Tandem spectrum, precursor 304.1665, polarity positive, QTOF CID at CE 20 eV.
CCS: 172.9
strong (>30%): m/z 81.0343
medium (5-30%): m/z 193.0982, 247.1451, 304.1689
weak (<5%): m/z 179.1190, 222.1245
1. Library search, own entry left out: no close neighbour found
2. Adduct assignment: [M+H]+
3. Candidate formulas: C11H24F3N3OS (0.0 ppm), C9H21N9OS (+0.8 ppm), C8H23ClFN7O2 (+2.1 ppm), C14H26NO4P (-2.4 ppm), C16H21N3O3 (+3.1 ppm); 21 CHNOPSFCl formulas within 10 ppm
4. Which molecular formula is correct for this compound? C16H21N3O3
5. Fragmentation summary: 193.0982 C10H13N2O2+; 81.0343 C5H5O+
6. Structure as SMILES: Cc1nc(C(C)(C)C)[nH]c(=O)c1C(=O)N(C)Cc1ccco1
7. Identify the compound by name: 2-tert-butyl-N-[(furan-2-yl)methyl]-N,4-dimethyl-6-oxo-1,6-dihydropyrimidine-5-carboxamide
